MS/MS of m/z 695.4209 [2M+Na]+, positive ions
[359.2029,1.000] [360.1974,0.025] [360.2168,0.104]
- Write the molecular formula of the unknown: C17H28N4O3
- Total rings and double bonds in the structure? 6
- MS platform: Bruker timsTOF Pro 2
- Collision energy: 60 eV
- Collision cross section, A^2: 283.3
